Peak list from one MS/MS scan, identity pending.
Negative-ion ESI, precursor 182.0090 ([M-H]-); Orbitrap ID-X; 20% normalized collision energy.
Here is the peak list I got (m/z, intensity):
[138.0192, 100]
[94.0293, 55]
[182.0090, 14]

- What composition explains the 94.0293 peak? C5H4NO-
- Based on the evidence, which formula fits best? C7H5NO5
- Degree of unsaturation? 6
- Can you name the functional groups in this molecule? carboxylic acid; pyridine
- What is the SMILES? O=C(O)c1cc(=O)cc(C(=O)O)[nH]1
- Which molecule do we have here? Chelidamic acid
